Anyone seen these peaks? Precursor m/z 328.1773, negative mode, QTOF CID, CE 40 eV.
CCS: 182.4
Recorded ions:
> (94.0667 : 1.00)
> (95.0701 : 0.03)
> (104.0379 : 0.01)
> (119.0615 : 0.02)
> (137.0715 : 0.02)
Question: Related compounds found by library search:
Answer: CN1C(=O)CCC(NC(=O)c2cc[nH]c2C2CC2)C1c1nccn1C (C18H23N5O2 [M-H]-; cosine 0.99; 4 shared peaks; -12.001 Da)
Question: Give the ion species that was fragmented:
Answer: [M-H]-
Question: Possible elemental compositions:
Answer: C17H23N5O2 (-1.8 ppm), C15H22F3N5 (+5.6 ppm), C17H28FNO2S (+6.4 ppm); 26 CHNOPSFCl formulas within 10 ppm
Question: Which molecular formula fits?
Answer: C17H23N5O2
Question: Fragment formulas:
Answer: 94.0667 C6H8N-
Question: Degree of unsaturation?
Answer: 9
Question: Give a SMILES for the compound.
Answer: C1(NC(=O)c2cc[nH]c2CC)CCC(=O)N(C)C1c1nccn1C
Question: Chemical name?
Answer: 2-ethyl-N-[(2R,3R)-1-methyl-2-(1-methyl-1H-imidazol-2-yl)-6-oxopiperidin-3-yl]-1H-pyrrole-3-carboxamide
